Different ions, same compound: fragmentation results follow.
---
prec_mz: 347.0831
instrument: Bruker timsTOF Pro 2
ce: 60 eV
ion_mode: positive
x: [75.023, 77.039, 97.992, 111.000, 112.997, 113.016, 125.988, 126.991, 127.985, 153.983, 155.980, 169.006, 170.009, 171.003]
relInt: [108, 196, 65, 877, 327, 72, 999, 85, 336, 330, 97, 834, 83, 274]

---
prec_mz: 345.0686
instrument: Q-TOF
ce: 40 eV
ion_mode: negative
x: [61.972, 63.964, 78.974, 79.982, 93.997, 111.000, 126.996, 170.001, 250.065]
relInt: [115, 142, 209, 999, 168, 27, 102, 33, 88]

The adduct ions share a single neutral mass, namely 346.0758 from 347.0831 as [M+H]+, 346.0759 from 345.0686 as [M-H]-.
Formula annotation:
C14H19ClN2O4S
Product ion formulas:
from the [M-H]- precursor, 93.997 CH4NO2S-; 79.982 H2NO2S-; 78.974 HNO2S-; 63.964 O2S-; 61.972 NOS-
2D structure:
COc1ccc(Cl)cc1C(=O)N1CCCC(CS(N)(=O)=O)C1
